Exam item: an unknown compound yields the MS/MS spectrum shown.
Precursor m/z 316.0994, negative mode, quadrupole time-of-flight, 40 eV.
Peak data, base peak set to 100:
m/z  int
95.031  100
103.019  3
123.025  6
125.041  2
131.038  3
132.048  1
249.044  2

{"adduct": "[M-H]-", "precursor_ion": "C17H15FNO4-", "fragments": "123.025 C7H4FO-, 103.019 C7H3O-, 95.031 C6H4F-", "formula": "C17H16FNO4", "groups": "ester; amide; methoxy; benzene ring; aryl fluoride", "smiles": "COC(=O)c1cc(C)cc(NC(=O)c2cc(F)ccc2OC)c1"}
